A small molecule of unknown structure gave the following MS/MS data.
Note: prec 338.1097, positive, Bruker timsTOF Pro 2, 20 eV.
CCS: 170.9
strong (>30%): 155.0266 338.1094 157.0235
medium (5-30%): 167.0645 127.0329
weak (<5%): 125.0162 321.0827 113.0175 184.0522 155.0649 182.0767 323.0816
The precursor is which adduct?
[M+H]+
Q: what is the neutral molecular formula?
C16H20ClN3OS
In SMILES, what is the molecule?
c1cc(Cl)c(CNC2CCN(c3nccs3)CC2)c(OC)c1
